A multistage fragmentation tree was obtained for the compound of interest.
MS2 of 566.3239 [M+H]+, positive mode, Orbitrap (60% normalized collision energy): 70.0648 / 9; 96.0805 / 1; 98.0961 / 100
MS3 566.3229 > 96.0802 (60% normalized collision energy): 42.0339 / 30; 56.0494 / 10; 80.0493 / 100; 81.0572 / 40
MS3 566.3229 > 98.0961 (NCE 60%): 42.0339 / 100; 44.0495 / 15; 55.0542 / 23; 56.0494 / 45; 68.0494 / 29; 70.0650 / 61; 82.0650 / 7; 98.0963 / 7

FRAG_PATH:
C33H40N7O2+ -(C27H30N6O2)-> C6H10N+
C33H40N7O2+ -(C27H28N6O2)-> C6H12N+
{"formula": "C33H39N7O2", "smiles": "C=CC(=O)N1CCN(c2nc(OCC3CCCN3C)nc3c2CCN(c2cccc4cccc(C)c24)C3)CC1CC#N"}
